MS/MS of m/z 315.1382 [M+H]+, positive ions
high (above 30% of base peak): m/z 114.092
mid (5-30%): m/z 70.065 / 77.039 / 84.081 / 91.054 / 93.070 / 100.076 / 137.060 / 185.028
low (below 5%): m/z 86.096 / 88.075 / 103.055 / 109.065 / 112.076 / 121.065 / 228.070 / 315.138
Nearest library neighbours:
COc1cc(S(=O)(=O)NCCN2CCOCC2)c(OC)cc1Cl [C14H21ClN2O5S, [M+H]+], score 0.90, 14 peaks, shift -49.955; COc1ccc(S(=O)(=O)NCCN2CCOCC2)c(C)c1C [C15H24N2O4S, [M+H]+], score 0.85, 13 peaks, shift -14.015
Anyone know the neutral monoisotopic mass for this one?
314.1300
Which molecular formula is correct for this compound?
C14H22N2O4S
Precursor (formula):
C14H23N2O4S+
Q: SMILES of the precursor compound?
COc1ccc(C)cc1S(=O)(=O)NCCN1CCOCC1
Compound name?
2-methoxy-5-methyl-N-[2-(morpholin-4-yl)ethyl]benzene-1-sulfonamide
Which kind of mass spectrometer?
Bruker timsTOF Pro 2
CE:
40 eV
CCS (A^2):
170.1
